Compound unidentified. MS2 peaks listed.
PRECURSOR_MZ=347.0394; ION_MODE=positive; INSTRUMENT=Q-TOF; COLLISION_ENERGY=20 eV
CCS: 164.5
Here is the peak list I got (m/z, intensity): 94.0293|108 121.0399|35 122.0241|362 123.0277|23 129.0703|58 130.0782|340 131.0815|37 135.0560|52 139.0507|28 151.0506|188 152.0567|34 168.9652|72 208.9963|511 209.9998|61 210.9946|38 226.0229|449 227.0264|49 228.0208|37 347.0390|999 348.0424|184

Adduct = [M+H]+
Formula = C16H15BrN2O2
Smiles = O=C(c1ncccc1O)N1CC(Cc2ccc(Br)cc2)C1
